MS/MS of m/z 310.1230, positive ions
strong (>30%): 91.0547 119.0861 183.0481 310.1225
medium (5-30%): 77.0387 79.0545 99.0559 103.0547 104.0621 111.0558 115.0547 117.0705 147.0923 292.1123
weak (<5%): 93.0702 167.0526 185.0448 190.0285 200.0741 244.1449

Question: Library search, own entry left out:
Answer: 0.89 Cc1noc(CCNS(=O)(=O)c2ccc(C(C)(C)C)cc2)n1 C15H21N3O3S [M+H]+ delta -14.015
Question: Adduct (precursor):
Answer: [M+H]+
Question: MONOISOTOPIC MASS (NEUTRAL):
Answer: 309.1147
Question: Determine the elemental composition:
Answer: C14H19N3O3S
Question: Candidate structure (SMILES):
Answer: C(CNS(=O)(=O)c1ccc(C(C)C)cc1)c1nc(C)no1
Question: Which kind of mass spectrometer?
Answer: Bruker timsTOF Pro 2
Question: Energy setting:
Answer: stepped 20/40/60 eV
Question: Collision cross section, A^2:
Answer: 173.9
